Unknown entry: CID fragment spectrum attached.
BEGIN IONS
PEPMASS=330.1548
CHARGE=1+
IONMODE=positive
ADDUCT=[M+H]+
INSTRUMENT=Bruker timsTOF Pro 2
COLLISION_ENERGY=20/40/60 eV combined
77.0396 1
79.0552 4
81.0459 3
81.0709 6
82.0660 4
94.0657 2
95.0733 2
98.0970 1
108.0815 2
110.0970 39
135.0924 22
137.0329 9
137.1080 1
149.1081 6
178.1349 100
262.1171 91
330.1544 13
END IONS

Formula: C14H18F3N5O
Smiles: FC(F)(F)Cc1noc(CN2CCC(Cn3cccn3)CC2)n1
Name: 4-[(1H-pyrazol-1-yl)methyl]-1-{[3-(2,2,2-trifluoroethyl)-1,2,4-oxadiazol-5-yl]methyl}piperidine
